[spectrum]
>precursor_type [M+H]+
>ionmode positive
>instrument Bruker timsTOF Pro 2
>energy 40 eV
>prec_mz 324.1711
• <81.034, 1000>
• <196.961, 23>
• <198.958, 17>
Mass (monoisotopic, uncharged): 323.1634. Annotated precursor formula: C19H22N3O2+. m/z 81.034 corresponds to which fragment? C5H5O+. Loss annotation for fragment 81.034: C14H17N3O. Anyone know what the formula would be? C19H21N3O2. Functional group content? amide, tertiary amine, nitrile, benzene ring, piperazine, furan. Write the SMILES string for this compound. N#Cc1ccc(CCC(=O)N2CCN(Cc3ccco3)CC2)cc1.
